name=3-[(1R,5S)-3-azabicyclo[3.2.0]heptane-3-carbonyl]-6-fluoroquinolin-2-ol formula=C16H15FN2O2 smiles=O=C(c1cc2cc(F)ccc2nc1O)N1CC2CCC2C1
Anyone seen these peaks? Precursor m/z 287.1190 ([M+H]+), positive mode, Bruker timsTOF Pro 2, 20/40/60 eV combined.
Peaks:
>30%: [134.041 [C8H5FN+] / 190.031 [C10H5FNO2+] / 287.120 [C16H16FN2O2+]]
5-30%: [107.030 / 146.041 [C9H5FN+]]
<5%: [98.097 [C6H12N+] / 126.035 / 162.036 [C9H5FNO+] / 189.047 [C10H6FN2O+] / 208.041 / 219.058 [C11H8FN2O2+]]
CCS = 163.4
